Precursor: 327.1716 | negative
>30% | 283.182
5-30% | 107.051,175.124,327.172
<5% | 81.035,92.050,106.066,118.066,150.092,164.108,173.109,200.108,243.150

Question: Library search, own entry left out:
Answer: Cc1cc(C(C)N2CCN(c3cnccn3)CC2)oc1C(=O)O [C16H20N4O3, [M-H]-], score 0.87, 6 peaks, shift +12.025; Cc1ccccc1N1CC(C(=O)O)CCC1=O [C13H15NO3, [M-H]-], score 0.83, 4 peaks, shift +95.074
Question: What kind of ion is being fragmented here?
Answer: [M-H]-
Question: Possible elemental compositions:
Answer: C19H24N2O3 (+0.6 ppm), C14H25ClN6O (+3.2 ppm), C9H25FN8O2S (-5.0 ppm), C10H29N6O2PS (-6.6 ppm), C11H25FN4O6 (+9.3 ppm); 37 CHNOPSFCl formulas within 10 ppm
Question: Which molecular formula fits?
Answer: C19H24N2O3
Question: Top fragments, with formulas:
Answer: 283.182 C18H23N2O-; 243.150 C15H19N2O-; 175.124 C11H15N2-; 107.051 C7H7O-
Question: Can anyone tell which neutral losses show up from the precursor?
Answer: CO2 (carbon dioxide) to 283.182
Question: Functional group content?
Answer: carboxylic acid, tertiary amine, aniline nitrogen, benzene ring, piperazine, furan
Question: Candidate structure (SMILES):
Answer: C(C)(c1cc(C)c(C(=O)O)o1)N1CCN(c2ccccc2)C(C)C1
Question: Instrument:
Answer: Bruker timsTOF Pro 2
Question: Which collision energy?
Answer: 20 eV
Question: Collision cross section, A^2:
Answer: 188.6
